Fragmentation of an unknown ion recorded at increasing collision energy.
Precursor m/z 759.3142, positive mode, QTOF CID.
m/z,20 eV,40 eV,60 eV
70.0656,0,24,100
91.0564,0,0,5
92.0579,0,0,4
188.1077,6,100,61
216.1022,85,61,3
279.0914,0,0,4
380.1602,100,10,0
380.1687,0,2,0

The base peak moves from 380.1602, C21H22N3O4+, at the lowest energy to 70.0656, C4H8N+, at the highest.
Adduct: [2M+H]+
Fragments: 380.1602 C21H22N3O4+, 216.1022 C13H14NO2+, 188.1077 C12H14NO+, 70.0656 C4H8N+
Formula: C21H21N3O4
Smiles: c1cccc(CC(=O)N2CCCC2C(=O)Nc2ccc3c(c2)oc(=O)n3C)c1
